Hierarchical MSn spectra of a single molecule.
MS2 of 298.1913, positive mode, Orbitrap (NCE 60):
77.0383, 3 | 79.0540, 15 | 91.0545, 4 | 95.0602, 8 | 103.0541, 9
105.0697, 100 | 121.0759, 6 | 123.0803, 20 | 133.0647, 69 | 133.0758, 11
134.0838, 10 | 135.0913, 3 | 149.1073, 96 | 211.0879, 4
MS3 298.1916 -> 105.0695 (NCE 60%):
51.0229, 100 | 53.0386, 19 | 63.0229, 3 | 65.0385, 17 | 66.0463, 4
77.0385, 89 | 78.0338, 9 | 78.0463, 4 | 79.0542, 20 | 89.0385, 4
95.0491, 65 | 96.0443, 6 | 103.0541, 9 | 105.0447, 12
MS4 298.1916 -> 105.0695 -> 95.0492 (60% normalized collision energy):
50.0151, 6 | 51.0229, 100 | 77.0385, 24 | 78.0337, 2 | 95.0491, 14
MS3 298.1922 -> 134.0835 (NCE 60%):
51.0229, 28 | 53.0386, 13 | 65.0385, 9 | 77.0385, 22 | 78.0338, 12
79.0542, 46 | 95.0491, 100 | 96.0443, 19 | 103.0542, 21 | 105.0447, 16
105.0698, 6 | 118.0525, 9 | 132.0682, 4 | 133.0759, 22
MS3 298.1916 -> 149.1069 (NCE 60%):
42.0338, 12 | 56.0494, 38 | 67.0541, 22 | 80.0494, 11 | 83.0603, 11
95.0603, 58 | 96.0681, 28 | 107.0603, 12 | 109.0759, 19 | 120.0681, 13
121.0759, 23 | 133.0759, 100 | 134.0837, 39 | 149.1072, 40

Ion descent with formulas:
C18H24N3O+ -(C10H15N3O)-> C8H9+
C18H24N3O+ -(C10H14NO)-> C8H10N2+
C18H24N3O+ -(C9H11NO)-> C9H13N2+
ADDUCT	[M+H]+
FORMULA	C18H23N3O
SMILES	Cc1ccc(C)c(C(=O)NCC2CCCn3cc(C)nc32)c1
